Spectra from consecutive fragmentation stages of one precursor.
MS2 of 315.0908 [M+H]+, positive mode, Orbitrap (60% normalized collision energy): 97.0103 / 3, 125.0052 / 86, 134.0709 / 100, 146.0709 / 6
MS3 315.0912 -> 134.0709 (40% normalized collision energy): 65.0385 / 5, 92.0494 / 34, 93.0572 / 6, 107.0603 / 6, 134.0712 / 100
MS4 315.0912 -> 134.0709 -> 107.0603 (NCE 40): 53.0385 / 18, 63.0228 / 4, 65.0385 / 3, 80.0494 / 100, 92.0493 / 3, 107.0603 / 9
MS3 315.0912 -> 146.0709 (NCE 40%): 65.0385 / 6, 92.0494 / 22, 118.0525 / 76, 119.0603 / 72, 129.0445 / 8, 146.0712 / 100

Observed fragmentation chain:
C15H15N4O2S+ -(C8H7NO2S)-> C7H8N3+ -(CHN)-> C6H7N2+
C15H15N4O2S+ -(C7H7NO2S)-> C8H8N3+
Formula: C15H14N4O2S
Smiles: Cc1ccsc1C(=O)NCC(=O)Nc1nc2ccccc2[nH]1
Name: N-(1H-1,3-BENZODIAZOL-2-YL)-2-[(3-METHYLTHIOPHEN-2-YL)FORMAMIDO]ACETAMIDE
